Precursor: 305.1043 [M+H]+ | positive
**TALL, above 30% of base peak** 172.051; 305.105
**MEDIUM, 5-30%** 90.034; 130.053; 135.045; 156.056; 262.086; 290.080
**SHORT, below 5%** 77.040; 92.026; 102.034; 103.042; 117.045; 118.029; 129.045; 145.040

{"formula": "C17H12N4O2", "fragments": "290.080 C16H10N4O2+; 130.053 C8H6N2+; 117.045 C7H5N2+", "smiles": "COc1ccc(-c2nc(-c3ccc4nccnc4c3)no2)cc1", "name": "6-[5-(4-methoxyphenyl)-1,2,4-oxadiazol-3-yl]quinoxaline", "instrument": "Bruker timsTOF Pro 2", "collision_energy": "20/40/60 eV combined", "ccs": "176.1"}
